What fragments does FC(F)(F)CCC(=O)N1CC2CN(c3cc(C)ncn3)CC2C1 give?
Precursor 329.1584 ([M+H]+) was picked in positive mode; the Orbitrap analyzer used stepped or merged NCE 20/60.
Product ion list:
Large (above 30% of base peak): m/z 329.1580
Medium (5-30%): m/z 44.0494; 95.0602; 122.0711; 125.0207; 162.1024; 205.1446
Small (below 5%): m/z 77.0195; 96.0806; 110.0712; 136.0868; 152.0679; 160.0868; 203.1289
